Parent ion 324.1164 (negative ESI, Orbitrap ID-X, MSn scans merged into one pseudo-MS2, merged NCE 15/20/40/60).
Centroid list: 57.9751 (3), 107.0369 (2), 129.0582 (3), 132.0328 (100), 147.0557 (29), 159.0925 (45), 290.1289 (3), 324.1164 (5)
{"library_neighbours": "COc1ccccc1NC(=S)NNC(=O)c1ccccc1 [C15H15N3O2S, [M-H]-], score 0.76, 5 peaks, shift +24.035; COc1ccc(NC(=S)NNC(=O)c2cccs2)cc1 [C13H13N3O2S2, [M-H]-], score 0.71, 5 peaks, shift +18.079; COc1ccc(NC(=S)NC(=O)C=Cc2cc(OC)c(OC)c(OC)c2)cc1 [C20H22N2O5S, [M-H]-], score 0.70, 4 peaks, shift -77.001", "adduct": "[M-H]-", "neutral_mass": "325.1249", "candidate_formulas": "C20H20ClNO (+1.0 ppm), C16H21FNO3P (-1.9 ppm), C17H21ClFNO2 (-2.5 ppm), C18H19N3OS (-3.7 ppm), C10H21ClFN7S (-4.6 ppm); 25 CHNOPSFCl formulas within 5 ppm", "formula": "C18H19N3OS", "fragments": "159.0925 C10H11N2-", "smiles": "COc1ccc(NC(=S)NCCc2c[nH]c3ccccc23)cc1"}
